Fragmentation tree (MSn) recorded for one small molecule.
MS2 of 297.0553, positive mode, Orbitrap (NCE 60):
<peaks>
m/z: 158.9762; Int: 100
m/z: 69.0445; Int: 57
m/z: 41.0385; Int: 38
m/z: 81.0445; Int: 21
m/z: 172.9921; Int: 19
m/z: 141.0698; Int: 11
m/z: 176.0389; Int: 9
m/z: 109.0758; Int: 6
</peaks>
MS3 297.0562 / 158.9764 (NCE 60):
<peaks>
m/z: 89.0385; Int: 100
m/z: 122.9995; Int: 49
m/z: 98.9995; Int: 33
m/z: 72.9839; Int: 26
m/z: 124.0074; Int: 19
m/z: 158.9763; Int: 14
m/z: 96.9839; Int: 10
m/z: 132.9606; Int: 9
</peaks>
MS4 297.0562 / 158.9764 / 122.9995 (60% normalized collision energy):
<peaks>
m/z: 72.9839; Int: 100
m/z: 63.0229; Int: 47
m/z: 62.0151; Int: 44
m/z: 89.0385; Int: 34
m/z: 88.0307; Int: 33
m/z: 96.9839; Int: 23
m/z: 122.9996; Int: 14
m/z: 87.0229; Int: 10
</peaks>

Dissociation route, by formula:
C14H15Cl2N2O+, minus C7H10N2O gives C7H5Cl2+, minus ClH gives C7H4Cl+
Q: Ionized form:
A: [M+H]+
Q: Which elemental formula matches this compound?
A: C14H14Cl2N2O
Q: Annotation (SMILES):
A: C=CCOC(Cn1ccnc1)c1ccc(Cl)cc1Cl
Q: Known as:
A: Enilconazole
Q: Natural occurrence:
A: Ganoderma lucidum
